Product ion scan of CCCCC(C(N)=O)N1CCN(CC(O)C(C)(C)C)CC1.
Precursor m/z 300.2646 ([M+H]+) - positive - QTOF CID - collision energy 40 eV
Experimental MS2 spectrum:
      m/z   rel_int
-------------------
  255.244      1.00
  154.147      0.60
   97.076      0.41
  184.158      0.26
  199.181      0.23
   98.084      0.22
  167.155      0.21
  126.128      0.19
  181.170      0.14
  156.139      0.13
   70.065      0.12
  153.139      0.11
CCS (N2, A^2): 180.3
